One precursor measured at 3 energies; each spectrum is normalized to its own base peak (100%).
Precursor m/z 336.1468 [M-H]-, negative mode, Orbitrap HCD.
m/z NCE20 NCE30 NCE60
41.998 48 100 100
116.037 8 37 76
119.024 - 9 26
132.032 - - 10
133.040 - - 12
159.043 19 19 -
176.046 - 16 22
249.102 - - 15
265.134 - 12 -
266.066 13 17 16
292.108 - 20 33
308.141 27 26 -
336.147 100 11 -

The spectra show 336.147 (C18H18N5O2-) as the strongest signal at low energy, with 41.998 (CNO-) taking its place at high energy.
1. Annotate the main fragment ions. 292.108 C17H14N3O2-; 41.998 CNO-
2. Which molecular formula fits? C18H19N5O2
3. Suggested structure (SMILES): CC(C)(C)c1ccc(Oc2nnnn2-c2ccc(C(N)=O)cc2)cc1
